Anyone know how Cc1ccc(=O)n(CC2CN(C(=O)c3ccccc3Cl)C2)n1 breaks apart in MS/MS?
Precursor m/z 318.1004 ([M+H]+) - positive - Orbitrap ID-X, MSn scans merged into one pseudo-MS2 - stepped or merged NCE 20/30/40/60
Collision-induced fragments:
Ion m/z	138.9943	318.0999	181.0971	75.0228	139.0055	163.0865	208.0524	123.0551	129.0100	111.0551	135.0915	74.0150
Relative intensity	100	62	49	44	29	27	26	23	16	15	7	7
ion	C7H4ClO+	C16H17ClN3O2+	-	C6H3+	-	C9H11N2O+	C11H11ClNO+	C6H7N2O+	-	C5H7N2O+	C8H11N2+	C6H2+
